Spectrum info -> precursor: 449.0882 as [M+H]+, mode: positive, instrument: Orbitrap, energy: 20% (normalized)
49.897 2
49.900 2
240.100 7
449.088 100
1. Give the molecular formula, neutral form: C20H15F3N4O3S
2. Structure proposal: COc1ccc2nc(-c3ccc(NS(=O)(=O)c4cccc(C(F)(F)F)c4)cc3)cn2n1
